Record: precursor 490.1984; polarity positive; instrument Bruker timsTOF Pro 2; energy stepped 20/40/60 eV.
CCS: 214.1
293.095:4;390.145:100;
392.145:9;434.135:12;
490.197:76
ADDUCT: [M+Na]+
FORMULA: C22H33N3O6S
FRAGMENTS: 434.135 C18H25N3NaO6S+; 390.145 C17H25N3NaO4S+; 293.095 C14H17N2O3S+
NEUTRAL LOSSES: C4H8 (butene) to 434.135; C5H8O2 (a Boc group, as isobutene + CO2) to 390.145
SMILES: COc1ccc(S(=O)(=O)N2CCCCC2)cc1NC(=O)C1CCCN1C(=O)OC(C)(C)C
NAME: tert-butyl 2-{[2-methoxy-5-(piperidine-1-sulfonyl)phenyl]carbamoyl}pyrrolidine-1-carboxylate
